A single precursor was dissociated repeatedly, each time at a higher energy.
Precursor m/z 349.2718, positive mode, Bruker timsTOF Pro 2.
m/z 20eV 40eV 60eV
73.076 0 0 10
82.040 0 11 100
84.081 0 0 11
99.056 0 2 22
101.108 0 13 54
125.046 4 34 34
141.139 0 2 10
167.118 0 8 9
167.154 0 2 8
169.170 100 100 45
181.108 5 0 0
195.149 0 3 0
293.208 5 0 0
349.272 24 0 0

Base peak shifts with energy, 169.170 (C10H21N2+) first, then 82.040 (C3H4N3+) at the top of the ramp.
Precursor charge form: [M+H]+. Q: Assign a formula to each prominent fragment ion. 169.170 C10H21N2+; 141.139 C8H17N2+; 125.046 C4H5N4O+; 101.108 C5H13N2+; 99.056 C4H7N2O+; 84.081 C5H10N+; 82.040 C3H4N3+. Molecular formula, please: C18H32N6O. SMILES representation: CC(C)(C)n1ncnc1CNC(=O)N1CCCN(C2CCCC2)CC1.
